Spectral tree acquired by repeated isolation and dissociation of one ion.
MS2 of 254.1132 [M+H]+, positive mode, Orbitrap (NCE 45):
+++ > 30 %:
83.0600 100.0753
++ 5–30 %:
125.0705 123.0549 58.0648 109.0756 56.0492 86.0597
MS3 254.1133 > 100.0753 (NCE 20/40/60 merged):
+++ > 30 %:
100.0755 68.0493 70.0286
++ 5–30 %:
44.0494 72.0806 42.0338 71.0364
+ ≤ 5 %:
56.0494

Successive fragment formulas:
C11H16N3O4+ -(C6H6N2O3)-> C5H10NO+
What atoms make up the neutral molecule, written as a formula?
C11H15N3O4
Enter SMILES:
CCN1C(=O)COC(C(=O)O)C1c1ccnn1C
